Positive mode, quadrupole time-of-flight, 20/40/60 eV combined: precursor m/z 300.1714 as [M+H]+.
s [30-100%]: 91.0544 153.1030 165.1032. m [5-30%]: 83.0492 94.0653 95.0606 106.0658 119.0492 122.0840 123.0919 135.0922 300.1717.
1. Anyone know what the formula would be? C17H21N3O2
2. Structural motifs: amide; pyrazole
3. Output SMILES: c1cnn(C)c1C1OCCC1CNC(=O)C1C=CC=CC=C1
